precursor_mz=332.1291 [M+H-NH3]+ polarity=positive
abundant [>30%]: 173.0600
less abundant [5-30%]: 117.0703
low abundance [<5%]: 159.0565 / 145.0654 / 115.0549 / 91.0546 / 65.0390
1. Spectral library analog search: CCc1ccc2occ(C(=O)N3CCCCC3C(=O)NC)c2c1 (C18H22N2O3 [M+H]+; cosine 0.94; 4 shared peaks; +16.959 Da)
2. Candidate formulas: C15H26Cl2N4O (0.0 ppm), C21H20N2O3 (+2.8 ppm), C12H25N6O2PS (-3.9 ppm); 69 CHNOPSFCl formulas within 10 ppm
3. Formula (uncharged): C21H20N2O3
4. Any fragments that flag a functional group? 91.0546 = benzyl/tropylium
5. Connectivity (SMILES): Cc1cc2cc(C(=O)N3Cc4ccccc4CC3C(N)=O)oc2cc1C
6. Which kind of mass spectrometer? Bruker timsTOF Pro 2
7. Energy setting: 40 eV
8. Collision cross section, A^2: 186.5
